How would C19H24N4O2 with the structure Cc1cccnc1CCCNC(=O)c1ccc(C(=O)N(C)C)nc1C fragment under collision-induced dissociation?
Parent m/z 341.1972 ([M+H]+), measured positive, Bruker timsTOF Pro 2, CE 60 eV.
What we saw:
65.038 26
72.044 141 C3H6NO+
77.038 81 C6H5+
79.054 69
92.050 265 C6H6N+
94.066 150 C6H8N+
106.065 297 C7H8N+
118.029 56 C7H4NO+
118.065 43 C8H8N+
120.045 127 C7H6NO+
122.060 77 C7H8NO+
132.081 26 C9H10N+
134.097 999 C9H12N+
148.063 51 C8H8N2O+
163.087 71 C9H11N2O+
177.103 29 C10H13N2O+
